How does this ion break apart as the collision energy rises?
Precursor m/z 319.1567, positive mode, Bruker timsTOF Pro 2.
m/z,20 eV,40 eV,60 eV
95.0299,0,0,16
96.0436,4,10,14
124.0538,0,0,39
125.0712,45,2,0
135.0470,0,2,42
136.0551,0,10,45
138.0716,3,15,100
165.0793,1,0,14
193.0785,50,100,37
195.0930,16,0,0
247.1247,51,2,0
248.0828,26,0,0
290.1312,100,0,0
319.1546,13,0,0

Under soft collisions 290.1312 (C15H17FN3O2+) leads; under hard collisions 138.0716 (C8H9FN+) leads.
{"adduct": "[M+H]+", "fragments": "290.1312 C15H17FN3O2+; 248.0828 C12H11FN3O2+; 247.1247 C14H16FN2O+; 195.0930 C10H12FN2O+; 193.0785 C10H10FN2O+; 138.0716 C8H9FN+; 136.0551 C8H7FN+; 135.0470 C8H6FN+", "formula": "C16H19FN4O2", "smiles": "N1(c2cccc(F)c2)CCN(C(=O)NC2C3CNCC32)CC1=O"}
